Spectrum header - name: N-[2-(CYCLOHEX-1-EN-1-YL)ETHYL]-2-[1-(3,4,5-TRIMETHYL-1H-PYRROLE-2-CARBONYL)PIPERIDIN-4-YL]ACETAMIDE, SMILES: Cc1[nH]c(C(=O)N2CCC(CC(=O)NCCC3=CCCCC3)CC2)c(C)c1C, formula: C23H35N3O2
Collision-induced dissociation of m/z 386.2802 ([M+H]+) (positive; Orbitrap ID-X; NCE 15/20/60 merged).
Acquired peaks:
dominant (> 30 %): 251.212 [C15H27N2O+] 126.091 [C7H12NO+]
intermediate (5–30 %): 82.065 [C5H8N+] 136.076 [C8H10NO+] 233.201 [C15H25N2+] 386.280 [C23H36N3O2+] 67.054 [C5H7+] 109.101 [C8H13+]
minor (≤ 5 %): 83.049 [C5H7O+] 91.054 [C7H7+] 234.186
